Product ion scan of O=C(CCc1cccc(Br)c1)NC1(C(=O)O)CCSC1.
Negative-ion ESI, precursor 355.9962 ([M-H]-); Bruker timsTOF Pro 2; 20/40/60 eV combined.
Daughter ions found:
- major (30-100%): 78.9179 [Br-] / 266.0185 [C12H13BrNO-]
- moderate (5-30%): 312.0049 [C13H15BrNOS-] / 355.9958 [C14H15BrNO3S-]
CCS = 254.1
